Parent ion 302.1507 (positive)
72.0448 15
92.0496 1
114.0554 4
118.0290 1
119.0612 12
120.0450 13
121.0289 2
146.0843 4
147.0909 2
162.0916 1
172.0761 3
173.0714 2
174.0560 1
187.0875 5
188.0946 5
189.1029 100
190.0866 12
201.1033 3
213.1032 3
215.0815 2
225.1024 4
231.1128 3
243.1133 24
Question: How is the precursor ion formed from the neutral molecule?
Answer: [M+H]+
Question: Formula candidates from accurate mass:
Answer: C9H19N9OS (+0.3 ppm), C11H22F3N3OS (-0.5 ppm), C16H19N3O3 (+2.6 ppm), C14H21F2N3S (+3.3 ppm), C11H19F4N3O2 (+6.9 ppm); 30 CHNOPSFCl formulas within 10 ppm
Question: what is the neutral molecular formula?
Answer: C16H19N3O3
Question: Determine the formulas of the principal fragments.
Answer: 243.1133 C14H15N2O2+; 225.1024 C14H13N2O+; 190.0866 C11H12NO2+; 189.1029 C11H13N2O+; 188.0946 C11H12N2O+; 187.0875 C11H11N2O+; 120.0450 C7H6NO+; 72.0448 C3H6NO+
Question: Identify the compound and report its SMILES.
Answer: CC(=O)NCCC(=O)Nc1ccc(-c2nc(C)c(C)o2)cc1
Question: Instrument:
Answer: Bruker timsTOF Pro 2
Question: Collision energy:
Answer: 40 eV
Question: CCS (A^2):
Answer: 177.4
